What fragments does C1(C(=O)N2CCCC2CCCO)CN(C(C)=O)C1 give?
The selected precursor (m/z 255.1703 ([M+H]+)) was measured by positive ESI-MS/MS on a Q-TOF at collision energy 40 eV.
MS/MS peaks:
67.055 268 C5H7+
70.065 999 C4H8N+
71.050 175 C4H7O+
84.082 411 C5H10N+
93.071 267 C7H9+
95.087 706 C7H11+
96.081 97 C6H10N+
110.061 73 C6H8NO+
111.081 411 C7H11O+
112.113 506 C7H14N+
113.097 175 C7H13O+
124.114 74 C8H14N+
130.122 100 C7H16NO+
142.124 617 C8H16NO+
184.131 92
